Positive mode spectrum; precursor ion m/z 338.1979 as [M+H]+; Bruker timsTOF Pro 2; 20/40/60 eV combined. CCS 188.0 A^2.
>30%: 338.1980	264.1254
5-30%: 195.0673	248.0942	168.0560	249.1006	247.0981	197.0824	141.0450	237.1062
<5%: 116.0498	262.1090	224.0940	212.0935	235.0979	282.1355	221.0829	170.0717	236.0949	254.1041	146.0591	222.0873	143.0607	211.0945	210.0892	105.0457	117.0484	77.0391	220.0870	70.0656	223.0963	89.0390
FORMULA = C19H23N5O
FRAGMENTS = 264.1254 C15H14N5+; 262.1090 C15H12N5+; 248.0942 C14H10N5+; 247.0981 C15H11N4+; 224.0940 C12H10N5+; 212.0935 C11H10N5+; 197.0824 C11H9N4+; 195.0673 C11H7N4+
RDBE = 11
NAME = 6-[3-(2-methylpropoxy)pyrrolidin-1-yl]-9-phenyl-9H-purine
SMILES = CC(C)COC1CCN(c2ncnc3c2ncn3-c2ccccc2)C1
